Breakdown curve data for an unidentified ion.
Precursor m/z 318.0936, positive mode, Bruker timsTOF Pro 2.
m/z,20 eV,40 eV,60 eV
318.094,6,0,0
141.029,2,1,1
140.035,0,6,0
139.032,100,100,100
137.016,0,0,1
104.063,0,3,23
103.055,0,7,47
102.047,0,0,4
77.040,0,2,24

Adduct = [M+H]+
Fragments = 139.032 C8H8Cl+, 104.063 C8H8+, 103.055 C8H7+, 77.040 C6H5+
Formula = C14H20ClNO3S
Smiles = C1CC(O)(CNCc2ccc(Cl)cc2C)CCS1(=O)=O
